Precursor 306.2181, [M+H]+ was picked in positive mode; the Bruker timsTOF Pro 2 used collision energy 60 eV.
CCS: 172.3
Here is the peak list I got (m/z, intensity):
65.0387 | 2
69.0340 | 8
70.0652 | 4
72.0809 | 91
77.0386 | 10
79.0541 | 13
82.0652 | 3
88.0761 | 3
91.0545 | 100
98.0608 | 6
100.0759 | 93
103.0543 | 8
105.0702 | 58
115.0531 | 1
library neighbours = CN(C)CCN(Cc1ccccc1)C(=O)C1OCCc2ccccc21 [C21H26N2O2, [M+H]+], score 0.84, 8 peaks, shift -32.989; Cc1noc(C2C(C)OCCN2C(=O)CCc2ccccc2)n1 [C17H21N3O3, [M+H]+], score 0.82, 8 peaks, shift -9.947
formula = C17H27N3O2
smiles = CC(NC(=O)NCC(C)(C)C(N)=O)C(C)(C)c1ccccc1
